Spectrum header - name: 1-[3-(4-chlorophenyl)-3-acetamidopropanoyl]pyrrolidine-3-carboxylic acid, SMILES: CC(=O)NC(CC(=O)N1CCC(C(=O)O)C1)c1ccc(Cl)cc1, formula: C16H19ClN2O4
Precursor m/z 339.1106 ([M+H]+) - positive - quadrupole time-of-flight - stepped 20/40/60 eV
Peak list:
98.0614: 23, 116.0715: 50, 137.0161: 29, 140.0268: 100, 142.0506: 79, 165.0108: 83, 182.0371: 42, 224.0478: 32
